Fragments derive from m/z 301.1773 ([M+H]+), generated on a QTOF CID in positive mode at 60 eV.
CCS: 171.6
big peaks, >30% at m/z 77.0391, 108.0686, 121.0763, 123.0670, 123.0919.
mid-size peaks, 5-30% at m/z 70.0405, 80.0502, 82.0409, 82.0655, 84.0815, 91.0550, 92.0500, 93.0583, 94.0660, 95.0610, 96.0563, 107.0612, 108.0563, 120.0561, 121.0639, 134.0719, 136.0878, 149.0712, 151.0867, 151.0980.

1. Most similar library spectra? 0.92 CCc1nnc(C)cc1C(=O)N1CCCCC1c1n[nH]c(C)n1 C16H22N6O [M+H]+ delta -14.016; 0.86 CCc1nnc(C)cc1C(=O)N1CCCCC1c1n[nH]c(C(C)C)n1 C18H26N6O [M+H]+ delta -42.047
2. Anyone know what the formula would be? C15H20N6O
3. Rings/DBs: 9
4. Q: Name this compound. 3-ethyl-6-methyl-4-[2-(1H-1,2,4-triazol-3-yl)piperidine-1-carbonyl]pyridazine
5. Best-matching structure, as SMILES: CCc1nnc(C)cc1C(=O)N1CCCCC1c1nc[nH]n1
